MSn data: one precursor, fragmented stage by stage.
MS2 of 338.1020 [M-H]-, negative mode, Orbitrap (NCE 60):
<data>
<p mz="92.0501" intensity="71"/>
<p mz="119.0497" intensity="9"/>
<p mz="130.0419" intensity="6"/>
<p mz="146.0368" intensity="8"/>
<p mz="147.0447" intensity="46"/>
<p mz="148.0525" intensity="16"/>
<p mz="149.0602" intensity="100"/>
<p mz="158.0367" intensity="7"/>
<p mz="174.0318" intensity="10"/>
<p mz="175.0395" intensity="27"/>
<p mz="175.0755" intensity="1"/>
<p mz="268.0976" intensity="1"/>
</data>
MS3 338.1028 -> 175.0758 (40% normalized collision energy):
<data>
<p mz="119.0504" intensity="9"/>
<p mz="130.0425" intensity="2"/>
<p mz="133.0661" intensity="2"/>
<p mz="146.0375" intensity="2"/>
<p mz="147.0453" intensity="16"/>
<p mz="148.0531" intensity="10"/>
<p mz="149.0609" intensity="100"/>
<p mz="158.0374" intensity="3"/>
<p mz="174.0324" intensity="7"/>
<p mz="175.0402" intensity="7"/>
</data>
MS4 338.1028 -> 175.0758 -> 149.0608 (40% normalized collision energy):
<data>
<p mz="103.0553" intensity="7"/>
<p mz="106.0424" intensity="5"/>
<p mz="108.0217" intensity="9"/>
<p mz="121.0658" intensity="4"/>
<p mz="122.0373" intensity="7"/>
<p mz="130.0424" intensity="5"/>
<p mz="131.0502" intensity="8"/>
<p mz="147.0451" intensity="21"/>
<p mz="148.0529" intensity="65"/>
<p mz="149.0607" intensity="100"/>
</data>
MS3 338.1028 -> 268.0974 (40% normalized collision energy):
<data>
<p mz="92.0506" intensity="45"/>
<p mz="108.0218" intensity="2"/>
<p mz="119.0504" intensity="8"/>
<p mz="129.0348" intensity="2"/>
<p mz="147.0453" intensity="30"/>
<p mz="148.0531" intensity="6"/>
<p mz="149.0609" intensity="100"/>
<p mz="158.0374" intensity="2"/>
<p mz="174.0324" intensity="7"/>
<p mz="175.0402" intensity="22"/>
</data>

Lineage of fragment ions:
C19H16NO5- -(C8H5NO3)-> C11H11O2- -(C2H2)-> C9H9O2-
C19H16NO5- -(C3H2O2)-> C16H14NO3-
1. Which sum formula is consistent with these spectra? C19H17NO5
2. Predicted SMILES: O=C(O)c1ccc(NC(=O)C2CC2c2ccc3c(c2)OCCO3)cc1
